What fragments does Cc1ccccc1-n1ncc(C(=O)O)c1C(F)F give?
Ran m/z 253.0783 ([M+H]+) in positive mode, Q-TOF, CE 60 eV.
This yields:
# abundant (above 30% of base peak)
91.0549
# less abundant (5-30%)
155.0614 140.0506 130.0660 116.0515 115.0549 103.0546 89.0389 [C7H5+]
